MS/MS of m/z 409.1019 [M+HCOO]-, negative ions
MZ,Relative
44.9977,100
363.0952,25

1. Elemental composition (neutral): C16H20N4O2S2
2. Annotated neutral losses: CH2O2 (formic acid from the adduct) to 363.0952
3. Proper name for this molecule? (1r,4r)-N1,N4-bis[(1,3-thiazol-2-yl)methyl]cyclohexane-1,4-dicarboxamide
4. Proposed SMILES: O=C(NCc1nccs1)C1CCC(C(=O)NCc2nccs2)CC1
5. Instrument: Orbitrap ID-X
6. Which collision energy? NCE 15%
